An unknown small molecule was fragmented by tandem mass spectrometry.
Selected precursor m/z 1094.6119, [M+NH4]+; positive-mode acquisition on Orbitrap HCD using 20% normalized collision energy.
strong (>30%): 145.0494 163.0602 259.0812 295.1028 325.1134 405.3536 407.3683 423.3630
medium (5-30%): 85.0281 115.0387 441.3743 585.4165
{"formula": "C53H88O22", "np_class": "Terpenoids; Triterpenoids; Oleanane triterpenoids", "smiles": "CC1(C)CCC2(COC3OC(CO)C(O)C(O)C3O)C(O)CC3(C)C(=CCC4C5(C)CCC(OC6OC(COC7OC(COC8OCC(O)C(O)C8O)C(O)C(O)C7O)C(O)C(O)C6O)C(C)(C)C5CCC43C)C2C1"}
